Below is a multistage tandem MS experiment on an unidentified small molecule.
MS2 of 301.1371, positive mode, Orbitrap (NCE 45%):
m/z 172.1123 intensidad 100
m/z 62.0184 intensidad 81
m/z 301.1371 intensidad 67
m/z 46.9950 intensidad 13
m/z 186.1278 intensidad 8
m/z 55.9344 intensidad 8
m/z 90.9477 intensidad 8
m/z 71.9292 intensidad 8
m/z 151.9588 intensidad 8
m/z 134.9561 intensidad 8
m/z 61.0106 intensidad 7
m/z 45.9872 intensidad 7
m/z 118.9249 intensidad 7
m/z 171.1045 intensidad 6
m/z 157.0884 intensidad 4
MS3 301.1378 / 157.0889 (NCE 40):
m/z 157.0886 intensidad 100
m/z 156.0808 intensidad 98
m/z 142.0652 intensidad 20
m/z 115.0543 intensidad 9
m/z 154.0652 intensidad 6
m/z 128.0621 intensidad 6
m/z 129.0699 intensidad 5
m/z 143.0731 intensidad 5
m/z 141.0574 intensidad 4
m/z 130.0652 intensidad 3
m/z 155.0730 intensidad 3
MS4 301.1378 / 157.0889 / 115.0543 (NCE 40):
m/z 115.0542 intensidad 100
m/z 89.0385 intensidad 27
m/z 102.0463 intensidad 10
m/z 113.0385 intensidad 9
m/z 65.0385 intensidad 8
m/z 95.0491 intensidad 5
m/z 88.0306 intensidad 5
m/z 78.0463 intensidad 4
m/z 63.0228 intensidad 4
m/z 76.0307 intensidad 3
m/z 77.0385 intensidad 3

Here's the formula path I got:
C17H21N2OS+, minus C6H10NOS gives C11H11N+, minus C2H4N gives C9H7+
{"adduct": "[M+H]+", "formula": "C17H20N2OS", "smiles": "CCc1ccc2nc(C)cc(C(=O)N3CCSCC3)c2c1", "name": "6-ETHYL-2-METHYL-4-(THIOMORPHOLINE-4-CARBONYL)QUINOLINE"}
